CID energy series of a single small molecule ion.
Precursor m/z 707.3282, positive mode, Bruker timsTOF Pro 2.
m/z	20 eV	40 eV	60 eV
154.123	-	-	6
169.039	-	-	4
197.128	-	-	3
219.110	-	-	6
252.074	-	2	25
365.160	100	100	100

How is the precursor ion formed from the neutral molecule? [2M+Na]+
Which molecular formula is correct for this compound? C18H22N4O3
Give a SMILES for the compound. O=C(NCC1CCN1C1CCOCC1)c1nnc(-c2ccccc2)o1
What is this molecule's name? N-{[1-(oxan-4-yl)azetidin-2-yl]methyl}-5-phenyl-1,3,4-oxadiazole-2-carboxamide
